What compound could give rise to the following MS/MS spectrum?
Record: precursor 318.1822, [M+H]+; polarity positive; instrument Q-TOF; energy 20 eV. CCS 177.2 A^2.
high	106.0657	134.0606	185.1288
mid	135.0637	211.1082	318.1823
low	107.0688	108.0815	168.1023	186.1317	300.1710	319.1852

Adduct [M+H]+ -> M = 318.1822 - 1.0073 = 317.1749 Da
Note: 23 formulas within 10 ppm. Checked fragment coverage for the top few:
C17H23N3O3 +3.1 ppm, 98%
C11H24N7O2P +6.3 ppm, 98%
C10H20FN9O2 +8.0 ppm, 98%
Coverage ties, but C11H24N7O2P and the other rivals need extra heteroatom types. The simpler C17H23N3O3 is right (+3.1 ppm; RDBE 8).
So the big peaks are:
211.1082 C10H15N2O3+, loss of C7H9N
185.1288 C9H17N2O2+, loss of C8H7NO
168.1023 C9H14NO2+, loss of C8H10N2O
134.0606 C8H8NO+, loss of C9H16N2O2
108.0815 C7H10N+, loss of C10H14N2O3
106.0657 C7H8N+, loss of C10H16N2O3
Likely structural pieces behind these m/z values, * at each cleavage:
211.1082 *C(=O)NC1CCC(=O)NC1C1CCCO1
185.1288 *NC1CCC(=O)NC1C1CCCO1
168.1023 *C1CCC(=O)NC1C1CCCO1
134.0606 *C(=O)c1[nH]ccc1C1CC1
Identification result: 3-cyclopropyl-N-[(2S,3S)-6-oxo-2-(oxolan-2-yl)piperidin-3-yl]-1H-pyrrole-2-carboxamide (C17H23N3O3) with SMILES C1CC1c1cc[nH]c1C(=O)NC1CCC(=O)NC1C1CCCO1.
